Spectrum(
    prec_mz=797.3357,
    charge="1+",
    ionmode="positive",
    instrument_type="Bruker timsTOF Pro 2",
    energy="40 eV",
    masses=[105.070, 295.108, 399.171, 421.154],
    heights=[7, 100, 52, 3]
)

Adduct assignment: [2M+H]+
Candidate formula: C25H22N2O3
What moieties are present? amide; imide; benzene ring
Which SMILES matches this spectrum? CC(c1ccccc1)N(C)C(=O)c1ccc(CN2C(=O)c3ccccc3C2=O)cc1
